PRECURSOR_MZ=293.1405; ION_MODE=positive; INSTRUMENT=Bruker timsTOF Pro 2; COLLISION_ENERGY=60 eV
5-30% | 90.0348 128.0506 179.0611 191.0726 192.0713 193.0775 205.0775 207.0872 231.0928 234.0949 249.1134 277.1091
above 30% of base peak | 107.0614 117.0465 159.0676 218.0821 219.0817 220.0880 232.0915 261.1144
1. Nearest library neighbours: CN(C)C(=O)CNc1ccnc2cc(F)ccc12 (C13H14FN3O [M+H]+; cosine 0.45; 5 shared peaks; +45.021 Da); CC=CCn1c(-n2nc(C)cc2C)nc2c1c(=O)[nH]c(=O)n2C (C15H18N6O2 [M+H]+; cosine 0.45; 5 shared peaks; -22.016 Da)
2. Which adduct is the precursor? [M+H]+
3. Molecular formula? C17H16N4O
4. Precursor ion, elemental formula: C17H17N4O+
5. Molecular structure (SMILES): c1cccc(OC)c1C=Cc1nccc(-c2cnn(C)c2)n1
